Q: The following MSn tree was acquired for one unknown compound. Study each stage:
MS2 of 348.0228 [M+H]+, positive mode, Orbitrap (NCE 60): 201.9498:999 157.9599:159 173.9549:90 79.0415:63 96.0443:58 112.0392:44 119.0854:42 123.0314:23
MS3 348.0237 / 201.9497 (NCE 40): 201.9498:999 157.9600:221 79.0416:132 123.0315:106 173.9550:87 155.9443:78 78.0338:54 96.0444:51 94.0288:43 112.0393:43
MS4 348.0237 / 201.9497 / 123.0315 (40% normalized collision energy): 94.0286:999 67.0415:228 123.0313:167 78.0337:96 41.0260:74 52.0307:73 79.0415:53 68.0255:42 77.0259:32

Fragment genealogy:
C16H15BrNO3+, minus C10H10O gives C6H5BrNO2+, minus Br gives C6H5NO2+
1. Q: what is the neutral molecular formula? C16H14BrNO3
2. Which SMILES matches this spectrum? Cc1ccc(C(=O)C(C)OC(=O)c2ccc(Br)cn2)cc1
3. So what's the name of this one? 1-(4-methylphenyl)-1-oxopropan-2-yl 5-bromopyridine-2-carboxylate
